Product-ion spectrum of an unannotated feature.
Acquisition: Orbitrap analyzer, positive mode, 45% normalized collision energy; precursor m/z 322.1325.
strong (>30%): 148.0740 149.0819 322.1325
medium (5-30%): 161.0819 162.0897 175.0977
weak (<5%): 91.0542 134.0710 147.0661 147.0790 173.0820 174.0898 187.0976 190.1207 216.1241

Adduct [M+H]+ -> M = 322.1325 - 1.0073 = 321.1252 Da
Of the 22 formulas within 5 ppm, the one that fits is C14H19N5O2S (-2.2 ppm, RDBE 8).
Annotated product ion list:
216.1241 C11H14N5+, loss of C3H6O2S
187.0976 C10H11N4+, loss of C4H9NO2S
175.0977 C9H11N4+, loss of C5H9NO2S
173.0820 C9H9N4+, loss of C5H11NO2S
162.0897 C8H10N4+, loss of C6H10NO2S
161.0819 C8H9N4+, loss of C6H11NO2S
149.0819 C7H9N4+, loss of C7H11NO2S
148.0740 C7H8N4+, loss of C7H12NO2S
Which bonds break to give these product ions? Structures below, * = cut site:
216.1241 *N1CCN(c2ncnc3c2ccn3C)CC1
149.0819 *N(*)c1ncnc2c1ccn2C
148.0740 *N(*)c1ncnc2c1ccn2C
Taken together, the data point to 1-(cyclopropanesulfonyl)-4-{7-methyl-7H-pyrrolo[2,3-d]pyrimidin-4-yl}piperazine (C14H19N5O2S; O=S(=O)(C1CC1)N1CCN(c2ncnc3c2ccn3C)CC1).
